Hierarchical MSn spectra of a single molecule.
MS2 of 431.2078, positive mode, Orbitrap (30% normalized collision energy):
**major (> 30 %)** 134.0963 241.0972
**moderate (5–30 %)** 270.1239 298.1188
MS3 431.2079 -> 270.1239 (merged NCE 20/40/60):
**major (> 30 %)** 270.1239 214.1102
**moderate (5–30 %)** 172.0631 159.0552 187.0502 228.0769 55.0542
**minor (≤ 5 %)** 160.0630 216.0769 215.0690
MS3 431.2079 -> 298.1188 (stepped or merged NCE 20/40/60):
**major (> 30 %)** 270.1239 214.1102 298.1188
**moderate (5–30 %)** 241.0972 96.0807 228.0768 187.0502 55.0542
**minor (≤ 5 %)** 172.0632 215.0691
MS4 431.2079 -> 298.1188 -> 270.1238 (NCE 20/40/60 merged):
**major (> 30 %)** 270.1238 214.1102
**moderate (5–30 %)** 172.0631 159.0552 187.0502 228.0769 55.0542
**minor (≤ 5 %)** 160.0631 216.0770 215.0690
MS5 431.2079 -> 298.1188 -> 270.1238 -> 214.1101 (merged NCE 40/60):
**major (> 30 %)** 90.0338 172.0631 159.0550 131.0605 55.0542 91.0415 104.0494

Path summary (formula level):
C25H27N4O3+ -(C10H11NO)-> C15H16N3O2+
C25H27N4O3+ -(C9H11N)-> C16H16N3O3+ -(CO)-> C15H16N3O2+ -(C2H2NO)-> C13H14N2O+
Which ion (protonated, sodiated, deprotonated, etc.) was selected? [M+H]+
Formula: C25H26N4O3
Enter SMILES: O=C(NCC(=O)N1CCc2ccccc2C1)c1ccc2c(=O)n3c(nc2c1)CCCCC3
